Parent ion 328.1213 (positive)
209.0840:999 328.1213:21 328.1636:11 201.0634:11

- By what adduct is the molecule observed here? [M+H]+
- Assigned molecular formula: C18H18ClN3O
- Write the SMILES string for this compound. c1c(N(C(=O)Nc2ccccc2)C2=NCCC2)ccc(C)c1Cl
- MS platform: Orbitrap ID-X
- Collision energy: NCE 30%
